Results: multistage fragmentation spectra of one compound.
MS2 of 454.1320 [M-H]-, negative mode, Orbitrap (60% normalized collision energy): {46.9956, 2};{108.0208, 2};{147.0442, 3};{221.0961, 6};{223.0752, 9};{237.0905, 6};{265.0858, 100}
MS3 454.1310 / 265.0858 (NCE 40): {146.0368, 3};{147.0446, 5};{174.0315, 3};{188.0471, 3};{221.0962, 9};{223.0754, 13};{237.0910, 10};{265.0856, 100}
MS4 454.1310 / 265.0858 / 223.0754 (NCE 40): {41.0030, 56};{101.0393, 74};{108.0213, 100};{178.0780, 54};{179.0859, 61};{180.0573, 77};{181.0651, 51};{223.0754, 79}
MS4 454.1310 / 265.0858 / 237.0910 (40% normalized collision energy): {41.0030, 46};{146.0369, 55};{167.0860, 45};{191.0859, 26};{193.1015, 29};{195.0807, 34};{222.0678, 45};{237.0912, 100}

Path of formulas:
C24H24NO6S-, minus C7H11NO3S gives C17H13O3-, minus C2H2O gives C15H11O2-
C24H24NO6S-, minus C7H11NO3S gives C17H13O3-, minus CO gives C16H13O2-
- What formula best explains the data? C24H25NO6S
- Class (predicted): Organic acids and derivatives > Carboxylic acids and derivatives > Amino acids, peptides, and analogues
- 2D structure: CSCCC(NC(=O)COc1ccc2c(C)c(Cc3ccccc3)c(=O)oc2c1)C(=O)O
- Proposed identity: EiM07-17099
